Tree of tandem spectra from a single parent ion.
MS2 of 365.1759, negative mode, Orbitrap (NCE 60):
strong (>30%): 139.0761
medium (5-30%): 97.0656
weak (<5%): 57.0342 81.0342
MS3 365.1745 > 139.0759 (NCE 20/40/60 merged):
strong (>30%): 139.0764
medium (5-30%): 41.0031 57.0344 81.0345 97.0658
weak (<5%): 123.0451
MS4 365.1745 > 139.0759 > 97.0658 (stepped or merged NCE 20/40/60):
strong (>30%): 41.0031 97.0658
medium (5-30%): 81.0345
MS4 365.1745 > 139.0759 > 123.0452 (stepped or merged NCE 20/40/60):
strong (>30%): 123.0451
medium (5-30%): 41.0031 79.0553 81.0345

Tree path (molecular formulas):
C23H25O4- -(C15H14O2)-> C8H11O2- -(C2H2O)-> C6H9O-
C23H25O4- -(C15H14O2)-> C8H11O2- -(CH4)-> C7H7O2-
{"adduct": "[M-H]-", "formula": "C23H26O4", "class": "Organoheterocyclic compounds > Benzopyrans > 1-benzopyrans", "smiles": "CC1(C)CC(=O)C(C2C3=C(CC(C)(C)CC3=O)Oc3ccccc32)C(=O)C1"}
